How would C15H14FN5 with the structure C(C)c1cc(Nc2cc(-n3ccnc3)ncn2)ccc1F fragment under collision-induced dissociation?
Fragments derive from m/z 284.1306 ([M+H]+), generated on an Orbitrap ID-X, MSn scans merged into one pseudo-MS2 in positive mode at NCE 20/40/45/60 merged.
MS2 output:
Low abundance (<5%): m/z 53.039 / 83.029 / 97.045 / 102.046 / 108.037 / 120.037 / 124.068 / 151.067 / 174.059 / 216.093
Less abundant (5-30%): m/z 51.023 / 69.045 / 77.039 / 105.045 / 109.045 / 162.071
Abundant (>30%): m/z 95.049 / 103.054 / 189.082 / 284.131
